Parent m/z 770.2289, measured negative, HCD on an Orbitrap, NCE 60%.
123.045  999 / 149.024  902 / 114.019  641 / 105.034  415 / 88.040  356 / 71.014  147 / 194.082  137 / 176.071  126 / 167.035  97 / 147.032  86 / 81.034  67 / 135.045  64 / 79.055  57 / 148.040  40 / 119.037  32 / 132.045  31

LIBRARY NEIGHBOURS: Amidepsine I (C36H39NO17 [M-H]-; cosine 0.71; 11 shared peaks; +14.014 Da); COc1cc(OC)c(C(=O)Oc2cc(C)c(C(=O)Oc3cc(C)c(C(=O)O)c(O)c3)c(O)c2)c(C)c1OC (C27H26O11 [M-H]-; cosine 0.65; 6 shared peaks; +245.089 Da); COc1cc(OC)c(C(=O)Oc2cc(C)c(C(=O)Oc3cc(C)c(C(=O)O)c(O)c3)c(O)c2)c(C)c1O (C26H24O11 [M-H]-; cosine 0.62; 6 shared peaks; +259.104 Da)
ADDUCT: [M-H]-
NEUTRAL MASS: 771.2374
FORMULA: C37H41NO17
PRECURSOR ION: C37H40NO17-
CLASS: Phenylpropanoids and polyketides > Tannins > Hydrolyzable tannins
SMILES: COc1cc(C)c(C(=O)Oc2cc(C)c(C(=O)Oc3cc(C)c(C(=O)NC(C)C(=O)O)c(O)c3)c(OC3OC(CO)C(O)C(O)C3OC(C)=O)c2)c(OC)c1
NAME: Amidepsine H
